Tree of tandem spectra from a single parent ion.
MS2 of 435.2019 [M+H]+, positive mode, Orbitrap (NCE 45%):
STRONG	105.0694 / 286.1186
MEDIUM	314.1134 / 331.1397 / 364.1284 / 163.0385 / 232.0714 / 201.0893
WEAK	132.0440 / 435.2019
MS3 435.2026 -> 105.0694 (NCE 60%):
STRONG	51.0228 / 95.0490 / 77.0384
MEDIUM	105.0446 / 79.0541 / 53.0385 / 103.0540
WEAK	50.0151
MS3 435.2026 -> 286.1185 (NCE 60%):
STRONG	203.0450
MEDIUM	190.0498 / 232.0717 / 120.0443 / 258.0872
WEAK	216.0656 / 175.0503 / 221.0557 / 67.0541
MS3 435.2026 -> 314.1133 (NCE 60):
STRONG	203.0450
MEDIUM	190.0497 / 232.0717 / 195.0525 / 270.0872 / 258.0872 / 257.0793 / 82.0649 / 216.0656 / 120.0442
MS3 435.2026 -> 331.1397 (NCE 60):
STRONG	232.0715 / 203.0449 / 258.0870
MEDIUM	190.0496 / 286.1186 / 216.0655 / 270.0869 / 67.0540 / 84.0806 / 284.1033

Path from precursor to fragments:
C24H27N4O4+ -(C16H18N4O4)-> C8H9+
C24H27N4O4+ -(C9H11NO)-> C15H16N3O3+
C24H27N4O4+ -(C8H11N)-> C16H16N3O4+
C24H27N4O4+ -(C8H8)-> C16H19N4O4+
What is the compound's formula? C24H26N4O4
Give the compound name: METHYL 2-(4-CARBAMOYLPIPERIDIN-1-YL)-4-OXO-3-(2-PHENYLETHYL)-3,4-DIHYDROQUINAZOLINE-7-CARBOXYLATE
Write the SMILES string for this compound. COC(=O)c1ccc2c(=O)n(CCc3ccccc3)c(N3CCC(C(N)=O)CC3)nc2c1
